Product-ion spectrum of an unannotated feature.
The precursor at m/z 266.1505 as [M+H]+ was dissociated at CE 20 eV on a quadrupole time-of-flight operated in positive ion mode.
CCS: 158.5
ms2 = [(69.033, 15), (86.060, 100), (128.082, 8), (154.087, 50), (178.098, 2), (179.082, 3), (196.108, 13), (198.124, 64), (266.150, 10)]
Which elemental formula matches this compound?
C13H19N3O3
Q: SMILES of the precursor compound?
CC(C)c1nc(C2COCCN2C(=O)C2CC2)no1
